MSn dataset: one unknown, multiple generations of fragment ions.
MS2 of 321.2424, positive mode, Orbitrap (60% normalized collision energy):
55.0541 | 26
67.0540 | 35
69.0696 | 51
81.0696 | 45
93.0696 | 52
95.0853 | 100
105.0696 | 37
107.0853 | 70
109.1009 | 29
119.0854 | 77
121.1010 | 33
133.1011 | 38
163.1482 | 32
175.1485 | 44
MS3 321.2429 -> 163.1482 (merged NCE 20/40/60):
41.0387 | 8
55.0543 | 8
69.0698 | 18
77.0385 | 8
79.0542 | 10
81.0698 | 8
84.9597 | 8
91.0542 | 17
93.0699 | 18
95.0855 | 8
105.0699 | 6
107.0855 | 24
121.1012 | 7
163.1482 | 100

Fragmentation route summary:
C20H33O3+ -(C8H14O3)-> C12H19+
Q: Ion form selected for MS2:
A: [M+H]+
Q: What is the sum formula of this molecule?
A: C20H32O3
Q: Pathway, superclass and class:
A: Terpenoids; Diterpenoids
Q: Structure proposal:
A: C(=O)(O)CC1(C)CCC2(O1)C(C)=CCC1C(C)(C)CCCC12C
Q: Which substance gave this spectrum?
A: Grindelic acid
